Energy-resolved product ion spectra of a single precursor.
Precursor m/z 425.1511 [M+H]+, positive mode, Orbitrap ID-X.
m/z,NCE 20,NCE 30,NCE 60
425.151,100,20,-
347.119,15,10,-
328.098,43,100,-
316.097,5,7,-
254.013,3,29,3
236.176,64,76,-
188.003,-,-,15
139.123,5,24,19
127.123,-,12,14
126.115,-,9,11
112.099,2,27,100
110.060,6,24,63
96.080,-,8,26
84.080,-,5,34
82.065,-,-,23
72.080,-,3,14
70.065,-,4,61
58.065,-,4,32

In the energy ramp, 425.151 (C20H27Cl2N4O2+) starts as the base peak and 112.099 (C6H12N2+) ends as it.
Question: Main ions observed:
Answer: 328.098 C15H20Cl2N3O+, 254.013 C12H10Cl2NO+, 236.176 C13H22N3O+, 188.003 C8H8Cl2N+, 139.123 C8H15N2+, 127.123 C7H15N2+, 126.115 C7H14N2+, 112.099 C6H12N2+
Question: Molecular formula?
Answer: C20H26Cl2N4O2
Question: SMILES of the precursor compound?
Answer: c1(Cl)cccc(NC(=O)C(C)N2CCCN(Cc3nc(C)c(C)o3)CC2)c1Cl
